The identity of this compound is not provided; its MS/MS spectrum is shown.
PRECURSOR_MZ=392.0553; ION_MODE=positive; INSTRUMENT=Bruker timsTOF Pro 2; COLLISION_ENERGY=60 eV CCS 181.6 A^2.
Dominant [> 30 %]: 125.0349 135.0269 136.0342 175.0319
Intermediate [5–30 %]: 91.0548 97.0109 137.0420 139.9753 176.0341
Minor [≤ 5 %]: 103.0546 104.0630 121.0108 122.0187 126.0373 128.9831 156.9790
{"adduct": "[M+H]+", "formula": "C14H15F2N3O4S2", "smiles": "CC1CC(NC(=O)c2cc(OC(F)F)n(C)n2)c2ccsc2S1(=O)=O"}
